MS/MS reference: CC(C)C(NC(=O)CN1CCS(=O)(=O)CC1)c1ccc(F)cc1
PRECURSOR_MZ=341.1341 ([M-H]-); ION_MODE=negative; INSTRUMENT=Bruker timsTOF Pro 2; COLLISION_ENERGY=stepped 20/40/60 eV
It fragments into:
- 78.986 (11)
- 180.071 (10)
- 223.126 (100)
- 235.125 (7)
- 249.141 (51)
- 277.173 (30)
- 341.134 (41)
CCS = 178.2
